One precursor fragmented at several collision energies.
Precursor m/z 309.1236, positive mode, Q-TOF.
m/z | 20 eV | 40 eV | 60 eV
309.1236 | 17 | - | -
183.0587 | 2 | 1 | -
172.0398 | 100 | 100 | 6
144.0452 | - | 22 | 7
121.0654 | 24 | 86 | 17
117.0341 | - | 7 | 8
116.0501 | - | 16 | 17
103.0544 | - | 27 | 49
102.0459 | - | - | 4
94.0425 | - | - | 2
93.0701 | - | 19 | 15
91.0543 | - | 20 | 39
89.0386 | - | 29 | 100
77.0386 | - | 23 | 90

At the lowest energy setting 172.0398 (C10H6NO2+) is the base peak; at the highest, 89.0386 (C7H5+) is.
Adduct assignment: [M+H]+. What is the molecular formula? C18H16N2O3. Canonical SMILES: O=C(NCCc1ccc(O)cc1)c1ccc(-c2cnco2)cc1.
